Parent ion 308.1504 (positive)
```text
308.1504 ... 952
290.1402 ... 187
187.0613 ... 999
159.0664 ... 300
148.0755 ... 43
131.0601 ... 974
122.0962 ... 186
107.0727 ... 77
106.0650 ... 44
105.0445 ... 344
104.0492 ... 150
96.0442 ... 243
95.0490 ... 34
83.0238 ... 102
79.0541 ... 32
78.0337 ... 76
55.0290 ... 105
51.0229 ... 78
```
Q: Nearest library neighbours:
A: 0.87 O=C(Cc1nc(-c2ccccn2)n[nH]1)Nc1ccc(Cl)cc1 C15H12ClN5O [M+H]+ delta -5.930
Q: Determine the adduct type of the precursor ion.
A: [M+H]+
Q: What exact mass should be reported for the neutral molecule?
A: 307.1433
Q: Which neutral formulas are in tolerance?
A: C17H17N5O (-0.6 ppm), C17H25NS2 (+0.9 ppm), C9H19ClFN9 (-1.5 ppm); 12 CHNOPSFCl formulas within 5 ppm
Q: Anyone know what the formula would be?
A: C17H17N5O
Q: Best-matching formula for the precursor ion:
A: C17H18N5O+
Q: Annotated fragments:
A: 290.1402 C17H16N5+, 187.0613 C9H7N4O+, 159.0664 C8H7N4+
Q: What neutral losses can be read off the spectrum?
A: H2O (water) to 290.1402
Q: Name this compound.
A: N~1~-(3,5-DIMETHYLPHENYL)-2-[3-(2-PYRIDYL)-1H-1,2,4-TRIAZOL-5-YL]ACETAMIDE
Q: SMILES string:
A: c1(CC(=O)Nc2cc(C)cc(C)c2)nc(-c2ccccn2)n[nH]1
Q: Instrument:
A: Orbitrap ID-X, MSn scans merged into one pseudo-MS2
Q: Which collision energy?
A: NCE 20/30/40/60 merged
